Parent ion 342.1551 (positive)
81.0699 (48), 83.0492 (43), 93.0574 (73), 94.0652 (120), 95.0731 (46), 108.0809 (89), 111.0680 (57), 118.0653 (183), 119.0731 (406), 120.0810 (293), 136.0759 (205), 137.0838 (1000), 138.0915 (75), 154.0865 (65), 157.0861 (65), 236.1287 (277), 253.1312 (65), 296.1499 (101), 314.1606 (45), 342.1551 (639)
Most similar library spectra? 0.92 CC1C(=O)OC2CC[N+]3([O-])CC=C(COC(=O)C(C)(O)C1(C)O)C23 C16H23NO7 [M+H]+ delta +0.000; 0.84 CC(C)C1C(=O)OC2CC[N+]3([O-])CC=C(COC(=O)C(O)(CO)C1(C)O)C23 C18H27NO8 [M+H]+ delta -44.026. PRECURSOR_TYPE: [M+H]+. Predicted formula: C16H23NO7. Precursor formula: C16H24NO7+. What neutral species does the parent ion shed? CO (carbon monoxide) to 314.1606, CH2O2 (formic acid (or H2O + CO)) to 296.1499. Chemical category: Pyrrolizines. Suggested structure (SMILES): CC1C(=O)OCC2=CC[N+]3([O-])CCC(OC(=O)C(C)(O)C1(C)O)C23. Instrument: Orbitrap ID-X. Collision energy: NCE 45%.
